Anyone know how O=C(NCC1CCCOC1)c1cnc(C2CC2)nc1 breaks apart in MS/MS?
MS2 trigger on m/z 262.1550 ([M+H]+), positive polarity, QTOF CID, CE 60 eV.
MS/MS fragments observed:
Mass	Relative intensity	annotation
68.050	40	C4H6N+
81.045	26	C4H5N2+
92.050	100	C6H6N+
93.045	61	C5H5N2+
94.065	34	C6H8N+
119.061	96	C7H7N2+
120.068	59	C7H8N2+
121.076	57	C7H9N2+
